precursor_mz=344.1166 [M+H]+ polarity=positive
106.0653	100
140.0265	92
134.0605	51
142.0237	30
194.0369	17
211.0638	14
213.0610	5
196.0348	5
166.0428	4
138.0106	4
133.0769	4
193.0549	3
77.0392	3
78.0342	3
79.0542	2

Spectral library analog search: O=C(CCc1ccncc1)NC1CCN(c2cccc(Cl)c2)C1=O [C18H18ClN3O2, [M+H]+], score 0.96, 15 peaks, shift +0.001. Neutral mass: 343.1088. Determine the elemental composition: C18H18ClN3O2. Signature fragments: 77.0392 = phenyl. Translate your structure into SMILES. Clc1ccc(N2CCC(NC(=O)CCc3ccncc3)C2=O)cc1. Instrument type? Bruker timsTOF Pro 2. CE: 40 eV. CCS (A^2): 174.5.
